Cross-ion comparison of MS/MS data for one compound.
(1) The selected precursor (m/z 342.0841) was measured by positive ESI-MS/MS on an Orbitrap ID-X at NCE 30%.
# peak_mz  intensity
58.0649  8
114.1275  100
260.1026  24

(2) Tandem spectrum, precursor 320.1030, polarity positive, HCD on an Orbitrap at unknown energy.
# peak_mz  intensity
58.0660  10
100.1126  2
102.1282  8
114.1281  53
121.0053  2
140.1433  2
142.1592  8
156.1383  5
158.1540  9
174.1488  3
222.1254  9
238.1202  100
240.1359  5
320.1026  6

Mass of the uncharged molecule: 319.0949 from 342.0841 as [M+Na]+; 319.0957 from 320.1030 as [M+H]+.
formula	C9H23NO7P2
fragments	from the [M+H]+ precursor, 238.1202 C9H21NO4P+; 222.1254 C9H21NO3P+; 158.1540 C9H20NO+; 142.1592 C9H20N+; 114.1281 C7H16N+
name	Ibandronic Acid
smiles	CN(CCCCC)CCC(O)(P(=O)(O)O)P(=O)(O)O
